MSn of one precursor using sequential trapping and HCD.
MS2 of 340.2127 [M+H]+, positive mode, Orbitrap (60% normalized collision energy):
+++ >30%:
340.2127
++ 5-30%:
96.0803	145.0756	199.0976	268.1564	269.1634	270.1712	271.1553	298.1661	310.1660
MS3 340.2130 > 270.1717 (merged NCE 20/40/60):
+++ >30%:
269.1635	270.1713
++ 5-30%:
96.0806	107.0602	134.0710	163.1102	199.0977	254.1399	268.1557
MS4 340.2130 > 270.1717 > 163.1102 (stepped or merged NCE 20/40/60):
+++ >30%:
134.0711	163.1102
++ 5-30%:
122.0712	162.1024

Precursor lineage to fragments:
C19H26N5O+ -(C4H6O)-> C15H20N5+ -(C6H7N2)-> C9H13N3+
Q: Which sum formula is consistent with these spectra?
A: C19H25N5O
Q: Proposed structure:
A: CCCC(=O)Nc1ccc(Nc2nc(C)cc(N3CCCC3)n2)cc1
